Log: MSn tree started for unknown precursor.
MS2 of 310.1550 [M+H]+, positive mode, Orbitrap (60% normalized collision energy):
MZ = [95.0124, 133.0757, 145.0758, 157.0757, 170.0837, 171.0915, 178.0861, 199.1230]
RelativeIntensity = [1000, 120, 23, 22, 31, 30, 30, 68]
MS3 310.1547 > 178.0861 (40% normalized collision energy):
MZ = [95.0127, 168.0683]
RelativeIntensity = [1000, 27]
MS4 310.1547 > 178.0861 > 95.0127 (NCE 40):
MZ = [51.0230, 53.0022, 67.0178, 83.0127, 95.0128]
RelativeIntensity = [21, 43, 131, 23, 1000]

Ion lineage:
C18H20N3O2+ -(C8H8N2)-> C10H12NO2+ -(C5H9N)-> C5H3O2+
Formula: C18H19N3O2
Smiles: Cn1c(C2CCCCN2C(=O)c2ccco2)nc2ccccc21
Name: furan-2-yl[2-(1-methyl-1H-benzimidazol-2-yl)piperidin-1-yl]methanone
